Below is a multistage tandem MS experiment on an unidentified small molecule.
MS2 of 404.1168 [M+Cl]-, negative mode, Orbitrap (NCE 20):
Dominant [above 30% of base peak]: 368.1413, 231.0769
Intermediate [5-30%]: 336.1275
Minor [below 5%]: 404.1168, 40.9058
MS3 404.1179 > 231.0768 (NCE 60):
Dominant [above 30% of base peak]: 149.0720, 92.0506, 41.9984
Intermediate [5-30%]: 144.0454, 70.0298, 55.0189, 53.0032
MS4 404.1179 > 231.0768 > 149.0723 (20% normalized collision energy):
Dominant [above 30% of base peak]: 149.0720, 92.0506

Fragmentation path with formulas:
C20H20ClFN3O3- -(C8H9ClFN)-> C12H11N2O3- -(C4H2O2)-> C8H9N2O-
Proposed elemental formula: C20H20FN3O3
Q: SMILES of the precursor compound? CNC(=O)c1cccc(NC(=O)C2CC(=O)N(c3ccc(F)c(C)c3)C2)c1
